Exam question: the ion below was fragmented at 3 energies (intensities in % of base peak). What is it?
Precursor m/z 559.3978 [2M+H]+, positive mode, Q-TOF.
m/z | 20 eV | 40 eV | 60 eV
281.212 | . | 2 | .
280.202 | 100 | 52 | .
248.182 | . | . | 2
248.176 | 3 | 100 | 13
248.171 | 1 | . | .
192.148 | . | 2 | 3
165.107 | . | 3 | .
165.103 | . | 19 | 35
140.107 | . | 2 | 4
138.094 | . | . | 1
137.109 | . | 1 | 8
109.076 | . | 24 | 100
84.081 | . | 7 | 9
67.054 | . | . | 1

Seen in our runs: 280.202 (C15H26N3O2+) tops the low-energy scan, 109.076 (C6H9N2+) tops the high-energy scan.
Question: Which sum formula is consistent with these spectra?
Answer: C15H25N3O2
Question: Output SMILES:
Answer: C1CCC1(CNC(=O)C(C)Cc1c(C)n[nH]c1C)OC
